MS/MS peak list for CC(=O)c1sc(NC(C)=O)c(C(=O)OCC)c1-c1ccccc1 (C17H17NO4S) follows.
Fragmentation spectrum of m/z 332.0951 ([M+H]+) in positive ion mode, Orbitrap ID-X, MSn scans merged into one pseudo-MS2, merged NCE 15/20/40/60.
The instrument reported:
[43.018, 18] C2H3O+, [103.054, 3], [130.065, 7], [131.049, 3], [140.049, 8], [147.026, 13], [169.052, 3], [202.032, 72], [244.042, 100] C13H10NO2S+, [286.053, 62] C15H12NO3S+, [290.085, 6] C15H16NO3S+, [332.095, 17] C17H18NO4S+
